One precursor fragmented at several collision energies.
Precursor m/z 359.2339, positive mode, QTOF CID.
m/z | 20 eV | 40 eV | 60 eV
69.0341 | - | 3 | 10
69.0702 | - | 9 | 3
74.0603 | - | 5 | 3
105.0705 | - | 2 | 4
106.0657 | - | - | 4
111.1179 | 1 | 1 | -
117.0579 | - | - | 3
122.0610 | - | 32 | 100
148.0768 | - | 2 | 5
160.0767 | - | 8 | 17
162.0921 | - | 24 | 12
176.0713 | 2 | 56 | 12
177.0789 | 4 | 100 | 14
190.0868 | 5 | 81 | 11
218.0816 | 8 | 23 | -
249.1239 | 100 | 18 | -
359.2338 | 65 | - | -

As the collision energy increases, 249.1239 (C13H17N2O3+) gives way to 122.0610 (C7H8NO+) as the dominant ion.
Identify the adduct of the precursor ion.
[M+H]+
Suggest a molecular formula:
C21H30N2O3
Proposed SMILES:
CN(C(=O)COc1ccc(N2CCCC2=O)cc1)C1CCCCCCC1
